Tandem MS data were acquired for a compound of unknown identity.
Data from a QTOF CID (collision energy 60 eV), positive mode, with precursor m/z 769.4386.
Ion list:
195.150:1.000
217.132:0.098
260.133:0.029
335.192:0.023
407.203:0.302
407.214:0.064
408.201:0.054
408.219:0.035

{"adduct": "[2M+H]+", "formula": "C21H28N4O3", "smiles": "COc1cc(-c2noc(CN3CCC(C(=O)N4CCCC4)CC3)n2)ccc1C"}
